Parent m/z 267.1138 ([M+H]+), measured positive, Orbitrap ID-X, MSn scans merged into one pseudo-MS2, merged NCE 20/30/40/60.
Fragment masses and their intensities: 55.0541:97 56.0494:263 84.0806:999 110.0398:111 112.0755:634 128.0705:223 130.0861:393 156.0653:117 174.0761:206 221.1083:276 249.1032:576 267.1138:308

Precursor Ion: C13H16FN2O3+
Neutral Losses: H2O (water) to 249.1032, CH2O2 (formic acid (or H2O + CO)) to 221.1083
Diagnostic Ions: 84.0806 = tetrahydropyridinium (piperidine type)
Formula: C13H15FN2O3
Groups: carboxylic acid; urea; benzene ring; piperidine; aryl fluoride
Smiles: O=C(O)C1CCCN(C(=O)Nc2ccccc2F)C1
